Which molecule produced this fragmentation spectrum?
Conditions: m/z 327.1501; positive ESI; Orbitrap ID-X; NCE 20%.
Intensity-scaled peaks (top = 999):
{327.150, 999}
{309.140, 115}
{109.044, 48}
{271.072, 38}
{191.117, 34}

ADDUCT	[M+H]+
PRECURSOR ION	C19H20FN2O2+
FRAGMENTS	309.140 C19H18FN2O+; 191.117 C11H15N2O+; 109.044 C7H6F+
NEUTRAL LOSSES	H2O (water) to 309.140
FORMULA	C19H19FN2O2
RDBE	11
GROUPS	amide; lactam; benzene ring; aryl fluoride
SMILES	Cc1ccc(NC(=O)Cc2ccc(F)cc2)cc1N1CCCC1=O
